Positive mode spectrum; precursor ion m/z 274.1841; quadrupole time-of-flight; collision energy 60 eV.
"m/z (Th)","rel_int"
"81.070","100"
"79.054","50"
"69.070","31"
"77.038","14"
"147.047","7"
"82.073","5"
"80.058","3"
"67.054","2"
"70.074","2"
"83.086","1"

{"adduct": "[M+H]+", "neutral_mass": "273.1763", "candidate_formulas": "C12H21F2N5 (+1.2 ppm), C14H27NO2S (+2.1 ppm), C9H22F3N5O (-3.0 ppm)", "formula": "C14H27NO2S", "groups": "sulfone, secondary amine", "smiles": "CCC1CCCCC1NCC1CCS(=O)(=O)CC1"}
